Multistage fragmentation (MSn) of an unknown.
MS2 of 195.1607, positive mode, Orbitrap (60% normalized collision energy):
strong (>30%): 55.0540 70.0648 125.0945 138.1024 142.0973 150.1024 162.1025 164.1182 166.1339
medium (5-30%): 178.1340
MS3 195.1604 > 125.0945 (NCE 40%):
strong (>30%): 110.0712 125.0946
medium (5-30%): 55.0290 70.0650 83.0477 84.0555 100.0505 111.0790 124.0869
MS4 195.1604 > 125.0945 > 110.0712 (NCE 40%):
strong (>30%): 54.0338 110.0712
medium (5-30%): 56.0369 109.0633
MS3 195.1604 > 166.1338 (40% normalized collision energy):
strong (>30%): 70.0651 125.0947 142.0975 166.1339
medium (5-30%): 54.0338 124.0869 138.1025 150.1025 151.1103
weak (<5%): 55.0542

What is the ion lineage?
C10H19N4+ -(C4H8N)-> C6H11N3+ -(CH3)-> C5H8N3+
C10H19N4+ -(CH3N)-> C9H16N3+
{"adduct": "[M+H]+", "formula": "C10H18N4", "smiles": "CC(C)c1nnc2n1CC(CN)CC2"}
